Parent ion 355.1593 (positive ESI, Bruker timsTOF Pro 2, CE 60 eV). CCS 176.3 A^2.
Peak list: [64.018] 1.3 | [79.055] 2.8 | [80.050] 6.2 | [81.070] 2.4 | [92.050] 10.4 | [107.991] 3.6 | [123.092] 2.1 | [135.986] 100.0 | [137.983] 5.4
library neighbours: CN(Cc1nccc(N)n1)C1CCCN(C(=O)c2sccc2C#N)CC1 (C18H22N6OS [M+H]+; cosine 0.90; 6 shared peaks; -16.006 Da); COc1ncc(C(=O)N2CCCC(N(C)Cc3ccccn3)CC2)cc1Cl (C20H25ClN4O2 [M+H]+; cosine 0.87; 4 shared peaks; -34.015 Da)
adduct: [M+H]+
formula: C19H22N4OS
fragments: 135.986 C6H2NOS+, 107.991 C5H2NS+, 92.050 C6H6N+, 80.050 C5H6N+
groups: amide; tertiary amine; nitrile; pyridine; thiophene
smiles: CN(Cc1ccccn1)C1CCCN(C(=O)c2sccc2C#N)CC1
